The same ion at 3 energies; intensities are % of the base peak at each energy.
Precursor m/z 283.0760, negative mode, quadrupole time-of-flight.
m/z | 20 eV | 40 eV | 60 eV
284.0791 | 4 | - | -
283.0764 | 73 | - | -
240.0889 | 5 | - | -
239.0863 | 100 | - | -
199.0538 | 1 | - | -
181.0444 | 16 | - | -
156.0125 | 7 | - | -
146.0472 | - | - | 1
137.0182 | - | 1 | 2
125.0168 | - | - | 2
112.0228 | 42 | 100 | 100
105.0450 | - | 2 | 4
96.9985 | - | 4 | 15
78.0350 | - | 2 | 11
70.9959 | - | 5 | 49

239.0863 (C11H15N2O2S-) dominates at low energy and 112.0228 (C5H6NS-) at high energy.
Adduct	[M-H]-
Formula	C12H16N2O4S
Smiles	Cc1nc(C(=O)N2CCOCC2CC(=O)O)c(C)s1
